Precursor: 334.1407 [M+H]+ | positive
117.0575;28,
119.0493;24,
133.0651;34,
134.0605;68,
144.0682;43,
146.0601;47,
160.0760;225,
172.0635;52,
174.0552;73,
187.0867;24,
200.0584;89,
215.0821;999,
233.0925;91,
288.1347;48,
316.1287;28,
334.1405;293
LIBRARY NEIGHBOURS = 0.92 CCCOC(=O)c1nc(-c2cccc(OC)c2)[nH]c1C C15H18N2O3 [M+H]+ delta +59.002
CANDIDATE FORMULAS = C16H19N3O5 (+2.9 ppm), C12H23F3NO4P (+5.2 ppm), C12H25ClFNO6 (-6.1 ppm); 52 CHNOPSFCl formulas within 10 ppm
FORMULA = C16H19N3O5
SMILES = COc1cccc(-c2nc(C(=O)NCC(C)(O)C(=O)O)c(C)[nH]2)c1
INSTRUMENT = Bruker timsTOF Pro 2
COLLISION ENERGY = 20/40/60 eV combined
CCS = 183.5
